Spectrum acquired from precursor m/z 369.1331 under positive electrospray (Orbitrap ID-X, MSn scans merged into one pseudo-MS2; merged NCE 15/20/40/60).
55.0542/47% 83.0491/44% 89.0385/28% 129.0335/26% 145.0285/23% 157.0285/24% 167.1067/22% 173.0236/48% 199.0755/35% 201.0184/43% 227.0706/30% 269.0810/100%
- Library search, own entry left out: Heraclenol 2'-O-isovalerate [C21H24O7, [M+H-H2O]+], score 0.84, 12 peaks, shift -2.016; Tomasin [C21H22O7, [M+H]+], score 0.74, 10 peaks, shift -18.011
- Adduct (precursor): [M+H-H2O]+
- Monoisotopic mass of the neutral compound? 386.1366
- Chemical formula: C21H22O7
- how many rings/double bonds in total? 11
- Assign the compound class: Phenylpropanoids and polyketides > Coumarins and derivatives > Furanocoumarins
- Structural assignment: CC=C(C)C(=O)OC(C)(C)C(O)COc1c2occc2cc2ccc(=O)oc12
